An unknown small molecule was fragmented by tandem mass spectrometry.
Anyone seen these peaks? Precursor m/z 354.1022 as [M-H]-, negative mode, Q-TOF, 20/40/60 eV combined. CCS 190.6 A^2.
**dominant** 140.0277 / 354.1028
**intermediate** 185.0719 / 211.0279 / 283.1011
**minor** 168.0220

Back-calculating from [M-H]-, 354.1022 + 1.0073 yields a neutral mass of 355.1095 Da.
There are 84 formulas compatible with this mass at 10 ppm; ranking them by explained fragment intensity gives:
C14H15F2N5O4 +0.7 ppm, 100%
C16H21NO6S +1.5 ppm, 100%
C19H18ClN3O2 +2.0 ppm, 100%
C17H17N5O2S -2.3 ppm, 100%
The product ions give C19H18ClN3O2 and C14H15F2N5O4 the same support; formula: C19H18ClN3O2 (+2.0 ppm, RDBE 12).
Main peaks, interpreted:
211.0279 C9H8ClN2O2-, loss of C10H9N
185.0719 C11H9N2O-, loss of C8H8ClNO
140.0277 C7H7ClN-, loss of C12H10N2O2
Interpreted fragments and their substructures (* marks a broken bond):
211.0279 *NC(=O)C(=O)Nc1ccc(C)c(Cl)c1
185.0719 *C(=O)NCCc1c[nH]c2ccccc12
140.0277 *Nc1ccc(C)c(Cl)c1
Final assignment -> N'-(3-chloro-4-methylphenyl)-N-[2-(1H-indol-3-yl)ethyl]ethanediamide, C19H18ClN3O2, Cc1ccc(NC(=O)C(=O)NCCc2c[nH]c3ccccc23)cc1Cl
